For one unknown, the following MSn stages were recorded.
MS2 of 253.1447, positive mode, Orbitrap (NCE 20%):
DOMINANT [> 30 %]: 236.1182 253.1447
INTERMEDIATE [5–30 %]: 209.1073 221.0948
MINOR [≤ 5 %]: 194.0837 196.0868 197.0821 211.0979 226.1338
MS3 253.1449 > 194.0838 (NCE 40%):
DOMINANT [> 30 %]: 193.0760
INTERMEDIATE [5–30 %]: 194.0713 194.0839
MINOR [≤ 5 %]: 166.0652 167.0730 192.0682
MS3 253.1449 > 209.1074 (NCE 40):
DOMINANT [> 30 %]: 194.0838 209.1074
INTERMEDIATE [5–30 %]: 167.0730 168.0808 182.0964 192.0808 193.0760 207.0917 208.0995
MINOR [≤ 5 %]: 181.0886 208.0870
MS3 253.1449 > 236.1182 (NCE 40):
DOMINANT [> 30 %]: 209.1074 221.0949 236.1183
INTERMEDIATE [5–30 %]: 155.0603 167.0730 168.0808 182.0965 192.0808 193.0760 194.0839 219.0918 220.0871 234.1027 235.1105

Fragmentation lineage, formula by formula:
C15H17N4+ -(C2H7N2)-> C13H10N2+
C15H17N4+ -(CH4N2)-> C14H13N2+
C15H17N4+ -(H3N)-> C15H14N3+
1. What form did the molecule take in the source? [M+H]+
2. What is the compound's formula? C15H16N4
3. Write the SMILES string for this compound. CC1CCN(c2cccc(-n3cccn3)c2C#N)C1
